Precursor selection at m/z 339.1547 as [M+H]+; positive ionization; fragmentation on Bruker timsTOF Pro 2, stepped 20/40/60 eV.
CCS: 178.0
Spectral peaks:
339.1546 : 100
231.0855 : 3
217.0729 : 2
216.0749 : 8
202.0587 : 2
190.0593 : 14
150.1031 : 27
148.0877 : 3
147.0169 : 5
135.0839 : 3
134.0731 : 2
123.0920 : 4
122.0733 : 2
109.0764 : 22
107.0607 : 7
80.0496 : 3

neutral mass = 338.1467
fragments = 190.0593 C7H7F3N3+, 150.1031 C8H12N3+, 109.0764 C6H9N2+
formula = C15H17F3N6
smiles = Cc1cnc(C)c(N2CCN(c3nccc(C(F)(F)F)n3)CC2)n1
